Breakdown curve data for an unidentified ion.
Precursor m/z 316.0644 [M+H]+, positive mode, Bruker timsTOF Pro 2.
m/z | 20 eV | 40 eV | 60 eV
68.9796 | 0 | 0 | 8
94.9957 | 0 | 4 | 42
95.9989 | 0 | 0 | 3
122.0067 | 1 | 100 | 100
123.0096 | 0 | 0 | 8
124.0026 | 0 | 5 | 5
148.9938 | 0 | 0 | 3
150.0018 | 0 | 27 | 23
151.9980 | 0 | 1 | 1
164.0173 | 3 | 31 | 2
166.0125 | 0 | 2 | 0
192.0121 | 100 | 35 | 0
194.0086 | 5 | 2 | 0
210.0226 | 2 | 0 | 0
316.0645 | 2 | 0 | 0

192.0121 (C9H6NO2S+) dominates at low energy and 122.0067 (C6H4NS+) at high energy.
Question: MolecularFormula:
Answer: C16H13NO4S
Question: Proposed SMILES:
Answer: COc1ccc(OC(=O)c2nc(-c3cccs3)oc2C)cc1
